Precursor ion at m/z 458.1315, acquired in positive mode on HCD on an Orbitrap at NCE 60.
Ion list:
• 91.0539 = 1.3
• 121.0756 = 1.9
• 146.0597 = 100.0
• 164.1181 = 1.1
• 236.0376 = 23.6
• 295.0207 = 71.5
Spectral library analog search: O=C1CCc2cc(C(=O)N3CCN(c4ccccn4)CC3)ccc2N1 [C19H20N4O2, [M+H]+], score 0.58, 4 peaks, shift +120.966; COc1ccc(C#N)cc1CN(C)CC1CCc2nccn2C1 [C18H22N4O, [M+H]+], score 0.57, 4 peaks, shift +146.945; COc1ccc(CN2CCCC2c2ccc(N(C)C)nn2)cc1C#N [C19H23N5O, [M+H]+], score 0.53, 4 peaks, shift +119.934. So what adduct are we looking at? [M+H]+. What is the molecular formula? C21H23N5O3S2. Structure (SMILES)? O=C(c1ccc(NC2=NC3CS(=O)(=O)CC3S2)cc1)N1CCN(c2ccccn2)CC1.
